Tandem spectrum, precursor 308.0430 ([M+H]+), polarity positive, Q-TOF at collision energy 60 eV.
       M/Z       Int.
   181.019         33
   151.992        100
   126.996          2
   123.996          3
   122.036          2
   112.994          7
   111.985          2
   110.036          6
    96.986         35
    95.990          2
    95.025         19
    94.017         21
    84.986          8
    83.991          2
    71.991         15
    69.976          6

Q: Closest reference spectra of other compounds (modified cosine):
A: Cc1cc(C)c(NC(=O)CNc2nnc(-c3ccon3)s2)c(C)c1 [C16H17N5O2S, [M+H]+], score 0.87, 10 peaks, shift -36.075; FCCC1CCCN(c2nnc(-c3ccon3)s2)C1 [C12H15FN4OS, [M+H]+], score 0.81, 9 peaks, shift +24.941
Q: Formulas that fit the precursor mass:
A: C9H8F3N5O2S (+2.1 ppm), C10H10FNO9 (+5.7 ppm), C12H7F2N5OS (+5.8 ppm), C12H15Cl2NO4 (-6.8 ppm); 67 CHNOPSFCl formulas within 10 ppm
Q: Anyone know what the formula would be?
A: C9H8F3N5O2S
Q: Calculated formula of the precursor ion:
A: C9H9F3N5O2S+
Q: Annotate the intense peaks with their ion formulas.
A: 84.986 C2HN2S+; 69.976 C2NS+
Q: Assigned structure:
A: O=C(CNc1nnc(-c2ccon2)s1)NCC(F)(F)F
Q: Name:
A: 2-{[5-(1,2-oxazol-3-yl)-1,3,4-thiadiazol-2-yl]amino}-N-(2,2,2-trifluoroethyl)acetamide
